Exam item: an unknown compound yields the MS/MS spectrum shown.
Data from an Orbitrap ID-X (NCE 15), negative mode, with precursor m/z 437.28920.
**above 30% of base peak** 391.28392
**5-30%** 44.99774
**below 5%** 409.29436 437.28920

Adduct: [M+HCOO]-
Fragments: 391.28392 C24H39O4-, 44.99774 CHO2-
Neutral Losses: CH2O2 (formic acid from the adduct) to 391.28392
Formula: C24H40O4
Np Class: Terpenoids > Steroids
Smiles: CC(CCC(=O)O)C1CCC2C3CC(O)C4CC(O)CCC4(C)C3CCC12C
Name: Hyodeoxycholic acid
